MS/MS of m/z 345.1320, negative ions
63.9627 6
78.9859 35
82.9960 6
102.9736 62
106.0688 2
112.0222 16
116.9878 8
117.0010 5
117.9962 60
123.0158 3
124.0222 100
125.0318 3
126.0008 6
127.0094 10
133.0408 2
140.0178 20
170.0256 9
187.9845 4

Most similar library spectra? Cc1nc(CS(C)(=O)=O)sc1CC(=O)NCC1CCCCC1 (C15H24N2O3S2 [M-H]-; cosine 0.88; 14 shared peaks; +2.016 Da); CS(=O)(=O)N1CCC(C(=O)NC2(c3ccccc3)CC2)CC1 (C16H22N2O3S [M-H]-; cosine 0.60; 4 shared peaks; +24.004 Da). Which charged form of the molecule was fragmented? [M-H]-. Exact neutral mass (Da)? 346.1385. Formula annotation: C15H26N2O3S2. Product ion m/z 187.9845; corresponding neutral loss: C9H19NO. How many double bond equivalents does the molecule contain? 4. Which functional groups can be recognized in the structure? amide, sulfone, thiazole. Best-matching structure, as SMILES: C(CC)(CC)(CC)NC(=O)Cc1sc(CS(C)(=O)=O)nc1C. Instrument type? Bruker timsTOF Pro 2. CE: 60 eV. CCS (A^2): 184.7.
